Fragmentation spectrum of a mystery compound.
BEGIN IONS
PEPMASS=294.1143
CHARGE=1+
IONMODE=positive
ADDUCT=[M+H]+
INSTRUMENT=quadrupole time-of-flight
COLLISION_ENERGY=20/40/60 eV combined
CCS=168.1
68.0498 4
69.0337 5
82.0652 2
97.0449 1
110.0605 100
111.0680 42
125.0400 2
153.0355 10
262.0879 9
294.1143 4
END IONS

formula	C15H16FNO4
groups	ester, methoxy, benzene ring, aryl fluoride
smiles	COC(=O)c1cc(F)c(C)c(OCc2nc(C)c(C)o2)c1
